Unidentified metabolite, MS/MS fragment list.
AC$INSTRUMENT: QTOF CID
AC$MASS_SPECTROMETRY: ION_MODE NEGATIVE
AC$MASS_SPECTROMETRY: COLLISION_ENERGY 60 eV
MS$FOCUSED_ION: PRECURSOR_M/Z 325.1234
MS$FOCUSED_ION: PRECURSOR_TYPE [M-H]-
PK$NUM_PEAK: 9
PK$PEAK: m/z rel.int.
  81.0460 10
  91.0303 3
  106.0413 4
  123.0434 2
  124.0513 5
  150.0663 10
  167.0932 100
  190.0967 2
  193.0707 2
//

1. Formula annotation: C13H16F2N6O2
2. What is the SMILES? Cc1cc(C(=O)N2CCCCC2c2nc(=O)[nH][nH]2)nn1C(F)F
